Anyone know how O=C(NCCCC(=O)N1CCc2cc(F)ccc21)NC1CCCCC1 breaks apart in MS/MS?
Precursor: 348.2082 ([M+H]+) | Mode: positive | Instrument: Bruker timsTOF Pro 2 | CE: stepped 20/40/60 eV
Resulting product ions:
(83.0857 4.7),(86.0602 12.7),(100.1126 21.4),(112.0398 4.3),(136.0563 33.8)
(138.0719 36.7),(146.0406 27.1),(164.0512 21.6),(206.0982 100.0),(223.1247 23.8)
(249.1040 56.0),(348.2091 4.4)
CCS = 191.9
